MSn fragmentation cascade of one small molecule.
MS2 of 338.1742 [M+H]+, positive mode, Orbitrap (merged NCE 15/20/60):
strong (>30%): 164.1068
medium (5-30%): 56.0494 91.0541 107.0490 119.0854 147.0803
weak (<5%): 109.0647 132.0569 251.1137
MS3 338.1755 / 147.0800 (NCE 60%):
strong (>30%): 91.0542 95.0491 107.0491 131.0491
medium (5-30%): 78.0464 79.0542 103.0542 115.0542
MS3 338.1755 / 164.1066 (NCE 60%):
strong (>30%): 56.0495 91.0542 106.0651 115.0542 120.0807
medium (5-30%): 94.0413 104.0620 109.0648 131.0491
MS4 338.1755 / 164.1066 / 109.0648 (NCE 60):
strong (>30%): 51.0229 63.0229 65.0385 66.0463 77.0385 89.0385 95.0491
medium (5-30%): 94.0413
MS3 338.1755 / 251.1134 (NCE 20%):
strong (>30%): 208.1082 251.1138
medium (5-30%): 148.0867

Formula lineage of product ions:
C21H24NO3+, minus C11H13NO2 gives C10H11O+
C21H24NO3+, minus C11H10O2 gives C10H14NO+, minus C3H5N gives C7H9O+
Question: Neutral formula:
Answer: C21H23NO3
Question: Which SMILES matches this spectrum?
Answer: COc1cccc(C2(NC(=O)C3CCCc4c(O)cccc43)CC2)c1
